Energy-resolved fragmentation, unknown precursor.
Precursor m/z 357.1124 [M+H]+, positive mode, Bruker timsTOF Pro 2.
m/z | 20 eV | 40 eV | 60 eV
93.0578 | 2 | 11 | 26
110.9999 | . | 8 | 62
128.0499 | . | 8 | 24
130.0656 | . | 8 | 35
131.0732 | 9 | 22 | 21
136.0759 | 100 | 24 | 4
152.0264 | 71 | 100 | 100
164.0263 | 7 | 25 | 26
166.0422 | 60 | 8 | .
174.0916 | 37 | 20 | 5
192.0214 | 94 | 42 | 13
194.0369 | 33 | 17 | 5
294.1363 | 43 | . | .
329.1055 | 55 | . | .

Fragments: 136.0759 C8H10NO+; 131.0732 C9H9N+; 130.0656 C9H8N+; 128.0499 C9H6N+; 110.9999 C6H4Cl+; 93.0578 C6H7N+
Formula: C18H17ClN4O2
Smiles: CCc1ccc(O)c(NC(=O)c2nnn(-c3ccccc3Cl)c2C)c1
